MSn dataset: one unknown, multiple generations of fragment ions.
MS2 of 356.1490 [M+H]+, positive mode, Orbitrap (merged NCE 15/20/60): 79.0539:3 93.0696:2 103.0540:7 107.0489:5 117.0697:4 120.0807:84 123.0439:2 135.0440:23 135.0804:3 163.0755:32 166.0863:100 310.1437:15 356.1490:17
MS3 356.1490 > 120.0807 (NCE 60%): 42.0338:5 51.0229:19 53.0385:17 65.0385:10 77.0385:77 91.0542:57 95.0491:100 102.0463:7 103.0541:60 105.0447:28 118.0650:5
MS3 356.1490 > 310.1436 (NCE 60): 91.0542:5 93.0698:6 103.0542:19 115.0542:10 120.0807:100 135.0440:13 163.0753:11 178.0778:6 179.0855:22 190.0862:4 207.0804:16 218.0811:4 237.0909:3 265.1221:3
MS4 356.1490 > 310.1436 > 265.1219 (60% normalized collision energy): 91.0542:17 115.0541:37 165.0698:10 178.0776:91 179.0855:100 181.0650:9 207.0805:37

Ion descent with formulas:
C20H22NO5+ -(C12H12O5)-> C8H10N+
C20H22NO5+ -(CH2O2)-> C19H20NO3+ -(CH3NO)-> C18H17O2+
Question: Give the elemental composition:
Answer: C20H21NO5
Question: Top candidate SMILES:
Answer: O=C(Cc1ccc2c(c1)OCCCO2)NC(Cc1ccccc1)C(=O)O
